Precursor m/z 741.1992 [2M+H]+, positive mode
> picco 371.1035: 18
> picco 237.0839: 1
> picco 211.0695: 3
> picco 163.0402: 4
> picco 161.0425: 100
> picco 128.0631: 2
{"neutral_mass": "370.0963", "formula": "C17H17F3N2O2S", "smiles": "C1(=O)NC(C(F)(F)F)CCC1C(=O)NC(C)c1cc2ccccc2s1", "instrument": "Bruker timsTOF Pro 2", "collision_energy": "stepped 20/40/60 eV", "ccs": "244.9"}
